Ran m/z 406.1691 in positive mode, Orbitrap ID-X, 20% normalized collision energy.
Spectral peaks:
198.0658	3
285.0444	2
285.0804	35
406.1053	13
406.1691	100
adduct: [M+H]+
formula: C22H23N5OS
smiles: c1(-c2nnc(SCC(=O)NCCc3ccccc3)n2CC)c[nH]c2ccccc12
